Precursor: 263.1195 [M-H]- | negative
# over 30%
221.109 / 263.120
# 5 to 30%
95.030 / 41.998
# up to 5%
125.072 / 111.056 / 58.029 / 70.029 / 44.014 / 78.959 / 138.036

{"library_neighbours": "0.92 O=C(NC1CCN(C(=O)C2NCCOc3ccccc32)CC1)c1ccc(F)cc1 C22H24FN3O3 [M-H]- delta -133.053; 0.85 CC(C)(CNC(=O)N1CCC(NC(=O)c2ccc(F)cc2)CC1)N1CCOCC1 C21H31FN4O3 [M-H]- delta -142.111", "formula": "C14H17FN2O2", "fragments": "221.109 C12H14FN2O-, 125.072 C6H9N2O-, 95.030 C6H4F-, 41.998 CNO-", "neutral_losses": "C2H2O (ketene) to 221.109", "diagnostic_ions": "41.998 = cyanate", "rdbe": "7", "groups": "amide, benzene ring, piperidine, aryl fluoride", "smiles": "O=C(NC1CCN(C(C)=O)CC1)c1ccc(F)cc1", "instrument": "Orbitrap ID-X", "collision_energy": "merged NCE 20/30/60"}
